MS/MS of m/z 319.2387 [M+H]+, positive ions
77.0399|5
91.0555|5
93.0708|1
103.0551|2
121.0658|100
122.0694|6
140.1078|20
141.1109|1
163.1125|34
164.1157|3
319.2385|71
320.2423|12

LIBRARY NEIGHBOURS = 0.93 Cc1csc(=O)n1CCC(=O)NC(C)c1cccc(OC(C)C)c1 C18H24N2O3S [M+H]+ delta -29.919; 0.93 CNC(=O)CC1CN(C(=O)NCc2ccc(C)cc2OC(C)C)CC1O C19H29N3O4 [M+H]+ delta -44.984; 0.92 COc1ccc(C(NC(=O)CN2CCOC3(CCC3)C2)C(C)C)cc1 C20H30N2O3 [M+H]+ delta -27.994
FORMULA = C19H30N2O2
DIAGNOSTIC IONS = 91.0555 = benzyl/tropylium; 77.0399 = phenyl
GROUPS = amide, tertiary amine, benzene ring, piperidine
SMILES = CCCOc1ccc(CNC(=O)C2CCN(C)C(C)C2)c(C)c1
NAME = (2S,4S)-1,2-dimethyl-N-[(2-methyl-4-propoxyphenyl)methyl]piperidine-4-carboxamide
INSTRUMENT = Bruker timsTOF Pro 2
COLLISION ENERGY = 20/40/60 eV combined
CCS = 189.6
